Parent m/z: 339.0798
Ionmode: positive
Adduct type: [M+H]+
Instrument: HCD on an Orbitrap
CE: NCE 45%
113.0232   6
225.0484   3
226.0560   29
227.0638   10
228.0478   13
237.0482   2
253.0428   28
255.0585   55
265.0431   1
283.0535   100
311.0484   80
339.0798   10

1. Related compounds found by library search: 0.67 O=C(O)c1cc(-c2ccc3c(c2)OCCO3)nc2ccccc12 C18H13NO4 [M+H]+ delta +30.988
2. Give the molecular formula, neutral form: C18H14N2O3S
3. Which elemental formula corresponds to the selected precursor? C18H15N2O3S+
4. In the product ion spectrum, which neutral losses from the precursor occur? C2H4 (ethylene) to 311.0484
5. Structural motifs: amide; benzene ring; thiazole
6. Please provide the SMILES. O=C(Nc1ccc(-c2nc3ccccc3s2)cc1)C1=COCCO1
